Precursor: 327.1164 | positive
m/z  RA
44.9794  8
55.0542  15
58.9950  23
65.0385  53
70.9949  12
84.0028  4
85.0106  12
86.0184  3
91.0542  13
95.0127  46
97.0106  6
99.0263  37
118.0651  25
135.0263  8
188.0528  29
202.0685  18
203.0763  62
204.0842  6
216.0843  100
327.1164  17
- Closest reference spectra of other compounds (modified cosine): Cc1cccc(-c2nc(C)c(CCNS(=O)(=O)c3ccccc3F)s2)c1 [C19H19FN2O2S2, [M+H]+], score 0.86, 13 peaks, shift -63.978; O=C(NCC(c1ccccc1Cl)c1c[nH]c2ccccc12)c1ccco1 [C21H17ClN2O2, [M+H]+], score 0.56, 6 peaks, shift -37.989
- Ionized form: [M+H]+
- Calc. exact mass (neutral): 326.1089
- Molecular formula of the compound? C18H18N2O2S
- Which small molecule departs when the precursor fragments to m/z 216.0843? C5H5NO2
- Structural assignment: Cc1cccc(-c2nc(C)c(CCNC(=O)c3ccco3)s2)c1
- MS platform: Orbitrap ID-X, MSn scans merged into one pseudo-MS2
- Energy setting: stepped or merged NCE 20/40/45/60
